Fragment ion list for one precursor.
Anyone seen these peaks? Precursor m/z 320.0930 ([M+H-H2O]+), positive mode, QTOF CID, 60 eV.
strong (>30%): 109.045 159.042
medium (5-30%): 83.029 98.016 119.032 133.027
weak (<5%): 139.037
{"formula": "C14H18F3NO3S", "smiles": "O=S(=O)(Cc1cccc(C(F)(F)F)c1)NC1CCCCC1O", "name": "N-[(1S,2S)-2-hydroxycyclohexyl]-1-[3-(trifluoromethyl)phenyl]methanesulfonamide"}
